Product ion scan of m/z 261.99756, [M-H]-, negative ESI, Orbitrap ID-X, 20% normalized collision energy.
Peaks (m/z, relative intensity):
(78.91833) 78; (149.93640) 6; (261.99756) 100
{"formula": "C11H10BrN3", "fragments": "78.91833 Br-", "diagnostic_ions": "78.91833 = bromide", "groups": "benzene ring, pyrimidine, aryl bromide", "smiles": "C=CCNc1ncnc2ccc(Br)cc12", "name": "SMER28"}
